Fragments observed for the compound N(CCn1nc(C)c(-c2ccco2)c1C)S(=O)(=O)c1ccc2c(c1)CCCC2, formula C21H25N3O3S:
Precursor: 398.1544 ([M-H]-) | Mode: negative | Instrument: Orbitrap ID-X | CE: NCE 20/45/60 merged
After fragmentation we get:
(117.0454, 22) "C7H5N2-"
(131.0606, 45) "C8H7N2-"
(133.0764, 188) "C8H9N2-"
(143.0608, 22) "C9H7N2-"
(146.0476, 41) "C8H6N2O-"
(159.0557, 51) "C9H7N2O-"
(161.0711, 1000) "C9H9N2O-"
(210.0587, 20) "C10H12NO2S-"
(322.1386, 31)
(398.1545, 395)
